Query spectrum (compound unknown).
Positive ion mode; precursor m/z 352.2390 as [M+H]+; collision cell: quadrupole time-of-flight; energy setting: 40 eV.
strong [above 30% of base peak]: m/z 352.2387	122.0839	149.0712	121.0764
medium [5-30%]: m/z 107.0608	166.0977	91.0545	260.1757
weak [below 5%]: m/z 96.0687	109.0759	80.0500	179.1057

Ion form [M+H]+; neutral M computed as 352.2390 - 1.0073 = 351.2317.
Note: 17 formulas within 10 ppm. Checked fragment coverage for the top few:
C14H31ClFN7 +1.1 ppm, 60%
C19H30FN3O2 -1.4 ppm, 100%
C22H29N3O +1.9 ppm, 100%
C15H26FN9 +6.3 ppm, 69%
C19H33N3OS -7.7 ppm, 100%
Tie-break: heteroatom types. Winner C22H29N3O (+1.9 ppm, RDBE 10); runner-up C19H30FN3O2 needs more element kinds.
Going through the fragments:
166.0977 C8H12N3O+, loss of C14H18
149.0712 C8H9N2O+, loss of C14H21N
122.0839 C7H10N2+, loss of C15H20NO
121.0764 C7H9N2+, loss of C15H21NO
107.0608 C6H7N2+, loss of C16H23NO
Matched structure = rac-(1R,2R)-N-[(1-benzylcyclohexyl)methyl]-2-(1-methyl-1H-imidazol-5-yl)cyclopropane-1-carboxamide, C22H29N3O, Cn1cncc1C1CC1C(=O)NCC1(Cc2ccccc2)CCCCC1
